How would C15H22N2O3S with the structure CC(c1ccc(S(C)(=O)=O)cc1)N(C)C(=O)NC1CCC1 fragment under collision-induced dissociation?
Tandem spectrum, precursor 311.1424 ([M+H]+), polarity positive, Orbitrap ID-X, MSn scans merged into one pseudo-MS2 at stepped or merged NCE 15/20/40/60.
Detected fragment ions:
{"peaks": [[51.0229, 32, "C4H3+"], [55.0541, 314, "C4H7+"], [72.0807, 172, "C4H10N+"], [75.0551, 55, "C2H7N2O+"], [77.0385, 110, "C6H5+"], [78.0463, 42, "C6H6+"], [91.0541, 140, "C7H7+"], [93.0697, 212], [95.0490, 187], [103.0541, 167, "C8H7+"], [104.0619, 65, "C8H8+"], [121.0646, 760], [129.1022, 724, "C6H13N2O+"], [183.0476, 531, "C9H11O2S+"], [214.0899, 97, "C10H16NO2S+"], [311.1430, 999, "C15H23N2O3S+"]]}
